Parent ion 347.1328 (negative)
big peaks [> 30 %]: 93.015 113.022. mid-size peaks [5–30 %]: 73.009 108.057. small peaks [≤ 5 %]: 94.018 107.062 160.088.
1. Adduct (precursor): [M-H]-
2. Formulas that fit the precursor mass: C17H18F2N4O2 (+0.8 ppm), C23H16N4 (+7.4 ppm), C15H28Cl2F2O2 (-9.7 ppm); 74 CHNOPSFCl formulas within 10 ppm
3. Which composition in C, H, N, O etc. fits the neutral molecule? C17H18F2N4O2
4. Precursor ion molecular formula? C17H17F2N4O2-
5. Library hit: 2,3-difluoro-N-[(3S,4S)-3-[(2-methylpyrimidin-4-yl)amino]oxan-4-yl]benzamide
6. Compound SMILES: Cc1nccc(NC2COCCC2NC(=O)c2cccc(F)c2F)n1
7. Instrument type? Bruker timsTOF Pro 2
8. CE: 60 eV
9. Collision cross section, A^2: 182.8
